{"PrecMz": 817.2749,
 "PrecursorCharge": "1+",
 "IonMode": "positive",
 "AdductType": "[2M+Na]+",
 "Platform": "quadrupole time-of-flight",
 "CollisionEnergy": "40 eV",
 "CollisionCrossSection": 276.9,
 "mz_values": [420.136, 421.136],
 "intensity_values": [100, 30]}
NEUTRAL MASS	397.1438
FORMULA	C21H20FN3O4
